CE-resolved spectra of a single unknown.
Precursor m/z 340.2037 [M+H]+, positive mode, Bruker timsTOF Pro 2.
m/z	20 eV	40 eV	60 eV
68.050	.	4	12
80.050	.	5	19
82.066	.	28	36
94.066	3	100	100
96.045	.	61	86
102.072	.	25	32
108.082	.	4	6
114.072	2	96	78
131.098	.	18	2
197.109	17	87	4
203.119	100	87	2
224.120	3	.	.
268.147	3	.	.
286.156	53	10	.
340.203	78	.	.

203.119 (C9H16FN2O2+) dominates at low energy and 94.066 (C6H8N+) at high energy.
Question: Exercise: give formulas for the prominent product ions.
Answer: 286.156 C13H21FN3O3+, 203.119 C9H16FN2O2+, 197.109 C10H14FN2O+, 131.098 C6H12FN2+, 114.072 C6H9FN+, 102.072 C5H9FN+, 96.045 C5H6NO+, 94.066 C6H8N+
Question: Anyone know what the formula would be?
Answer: C17H26FN3O3
Question: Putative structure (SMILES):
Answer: Cc1cc(CN2CC(F)CC2CNC(=O)C(C)OCC2CC2)on1
